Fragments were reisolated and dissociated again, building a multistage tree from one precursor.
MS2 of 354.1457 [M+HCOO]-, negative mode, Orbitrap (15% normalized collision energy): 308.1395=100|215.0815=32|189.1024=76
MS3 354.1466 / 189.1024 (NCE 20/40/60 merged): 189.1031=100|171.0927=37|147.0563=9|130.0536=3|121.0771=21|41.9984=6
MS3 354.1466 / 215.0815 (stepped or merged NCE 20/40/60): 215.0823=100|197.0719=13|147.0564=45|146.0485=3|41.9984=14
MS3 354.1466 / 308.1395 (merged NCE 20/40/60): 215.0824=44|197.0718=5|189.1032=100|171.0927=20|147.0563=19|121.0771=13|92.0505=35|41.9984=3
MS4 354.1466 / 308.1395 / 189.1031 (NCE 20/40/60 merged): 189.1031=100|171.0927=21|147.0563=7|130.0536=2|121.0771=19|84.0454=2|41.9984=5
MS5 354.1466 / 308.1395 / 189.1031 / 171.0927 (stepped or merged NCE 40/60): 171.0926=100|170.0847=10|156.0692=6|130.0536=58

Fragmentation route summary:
C19H20N3O4-, minus C8H7NO3 gives C11H13N2O-
C19H20N3O4-, minus C7H9NO2 gives C12H11N2O2-
C19H20N3O4-, minus CH2O2 gives C18H18N3O2-, minus C7H5NO gives C11H13N2O-, minus H2O gives C11H11N2-
Q: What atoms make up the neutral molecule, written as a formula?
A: C18H19N3O2
Q: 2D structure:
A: Cc1c(NC(=O)Nc2ccccc2)cccc1NC(=O)C1CC1
Q: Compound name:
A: N-{3-[(anilinocarbonyl)amino]-2-methylphenyl}cyclopropanecarboxamide
